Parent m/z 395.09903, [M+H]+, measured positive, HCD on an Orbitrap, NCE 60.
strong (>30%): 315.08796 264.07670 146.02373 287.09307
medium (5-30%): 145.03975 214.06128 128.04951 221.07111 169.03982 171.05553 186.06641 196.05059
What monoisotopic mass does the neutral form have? 394.0913
Elemental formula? C19H14N4O6
Precursor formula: C19H15N4O6+
Assign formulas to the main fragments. 315.08796 C18H11N4O2+; 287.09307 C17H11N4O+; 214.06128 C11H8N3O2+; 196.05059 C11H6N3O+; 186.06641 C10H8N3O+
Structure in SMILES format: O=C(O)c1cc(Nc2ccccc2C(=O)O)nc(Nc2ccccc2C(=O)O)n1
